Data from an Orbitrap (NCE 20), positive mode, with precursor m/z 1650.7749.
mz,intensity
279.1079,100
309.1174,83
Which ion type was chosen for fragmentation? [M+NH4]+
Write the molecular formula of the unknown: C74H120O39
Peak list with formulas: 309.1174 C12H21O9+; 279.1079 C11H19O8+
How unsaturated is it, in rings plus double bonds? 15
SMILES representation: CC1OC(OC2C(OC(=O)C34CCC(C)(C)CC3C3=CCC5C6(C)CCC(OC7OC(COC8OCC(O)C(O)C8OC8OCC(O)C(O)C8O)C(O)C(O)C7O)C(C)(C)C6CCC5(C)C3(C)CC4O)OC(CO)C(O)C2O)C(OC2OC(CO)C(O)C(O)C2O)C(O)C1OC1OCC(O)C(OC2OCC(O)C(O)C2O)C1O
Detected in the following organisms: Gleditsia sinensis
